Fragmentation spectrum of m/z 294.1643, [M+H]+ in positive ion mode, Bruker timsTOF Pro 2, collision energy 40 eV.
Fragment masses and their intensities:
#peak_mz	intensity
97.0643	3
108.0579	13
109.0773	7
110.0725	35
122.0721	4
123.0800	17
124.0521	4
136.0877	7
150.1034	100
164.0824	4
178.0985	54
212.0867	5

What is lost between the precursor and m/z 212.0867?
C6H10
Give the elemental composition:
C15H23N3OS
double_bond_equivalents:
6
Functional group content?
lactam, thioether, pyrazole
Structure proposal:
C1CCC1CCSC1CCCN(c2cnn(C)c2)C1=O
